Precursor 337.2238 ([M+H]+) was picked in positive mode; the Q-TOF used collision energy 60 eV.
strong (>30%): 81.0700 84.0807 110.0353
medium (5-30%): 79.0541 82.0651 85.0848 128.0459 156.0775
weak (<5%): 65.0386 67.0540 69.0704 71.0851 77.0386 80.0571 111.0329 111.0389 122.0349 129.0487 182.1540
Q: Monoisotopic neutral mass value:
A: 336.2161
Q: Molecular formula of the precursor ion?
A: C17H29N4O3+
Q: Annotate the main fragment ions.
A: 156.0775 C6H10N3O2+; 128.0459 C4H6N3O2+; 110.0353 C4H4N3O+; 84.0807 C5H10N+; 82.0651 C5H8N+; 81.0700 C6H9+; 79.0541 C6H7+; 67.0540 C5H7+
Q: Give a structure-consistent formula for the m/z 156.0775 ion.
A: C6H10N3O2+
Q: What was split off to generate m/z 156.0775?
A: C11H19NO
Q: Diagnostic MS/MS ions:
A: 84.0807 = tetrahydropyridinium (piperidine type)
Q: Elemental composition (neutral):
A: C17H28N4O3
Q: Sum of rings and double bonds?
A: 6
Q: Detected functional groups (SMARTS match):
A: ester, amide, aniline nitrogen, piperidine, pyrazole
Q: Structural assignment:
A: CCOC(=O)c1cnn(C2CCN(C(=O)CCC(C)C)CC2)c1N
